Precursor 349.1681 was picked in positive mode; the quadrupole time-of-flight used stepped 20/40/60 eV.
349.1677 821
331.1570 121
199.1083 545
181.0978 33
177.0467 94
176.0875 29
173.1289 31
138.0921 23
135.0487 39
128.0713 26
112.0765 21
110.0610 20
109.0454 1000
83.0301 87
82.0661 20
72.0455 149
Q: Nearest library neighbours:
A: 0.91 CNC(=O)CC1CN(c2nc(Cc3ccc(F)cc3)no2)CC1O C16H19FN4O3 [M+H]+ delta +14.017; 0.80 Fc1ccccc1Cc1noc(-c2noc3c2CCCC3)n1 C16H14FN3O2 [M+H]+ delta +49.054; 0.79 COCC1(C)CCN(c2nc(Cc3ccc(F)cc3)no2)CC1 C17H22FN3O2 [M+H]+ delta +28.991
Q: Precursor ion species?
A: [M+H]+
Q: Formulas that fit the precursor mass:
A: C14H28ClF3N2S (-1.6 ppm), C17H21FN4O3 (+3.0 ppm), C17H29FO2S2 (+4.4 ppm); 57 CHNOPSFCl formulas within 10 ppm
Q: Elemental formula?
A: C17H21FN4O3
Q: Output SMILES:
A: CN(C)C(=O)CC1CN(c2nc(Cc3ccc(F)cc3)no2)CC1O
